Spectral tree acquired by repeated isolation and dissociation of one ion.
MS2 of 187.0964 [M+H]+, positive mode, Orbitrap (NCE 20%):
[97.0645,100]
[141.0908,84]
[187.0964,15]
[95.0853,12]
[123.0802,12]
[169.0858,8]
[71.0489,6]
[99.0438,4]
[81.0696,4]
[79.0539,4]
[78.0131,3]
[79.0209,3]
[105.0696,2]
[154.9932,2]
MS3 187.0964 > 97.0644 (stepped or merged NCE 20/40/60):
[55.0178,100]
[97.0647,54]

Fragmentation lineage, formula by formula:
C9H15O4+ -(C3H6O3)-> C6H9O+
FORMULA: C9H14O4
SMILES: O=C(O)C1CCC(C2CCCO2)O1
